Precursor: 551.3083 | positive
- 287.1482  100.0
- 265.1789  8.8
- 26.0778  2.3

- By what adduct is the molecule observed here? [2M+Na]+
- Elemental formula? C13H20N4O2
- What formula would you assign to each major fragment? 287.1482 C13H20N4NaO2+
- MS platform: Bruker timsTOF Pro 2
- CE: 40 eV
- Collision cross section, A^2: 235.4
